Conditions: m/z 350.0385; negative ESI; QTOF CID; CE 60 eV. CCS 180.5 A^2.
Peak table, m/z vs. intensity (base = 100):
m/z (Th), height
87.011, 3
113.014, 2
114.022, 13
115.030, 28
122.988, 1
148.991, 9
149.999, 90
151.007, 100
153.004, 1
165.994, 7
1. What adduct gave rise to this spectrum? [M-H]-
2. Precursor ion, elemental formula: C15H13ClN3O3S-
3. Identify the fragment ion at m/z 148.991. C7H2ClN2-
4. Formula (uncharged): C15H14ClN3O3S
5. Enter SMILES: O=S(=O)(Nc1cccc(COC)c1)c1c[nH]c2ncc(Cl)cc12
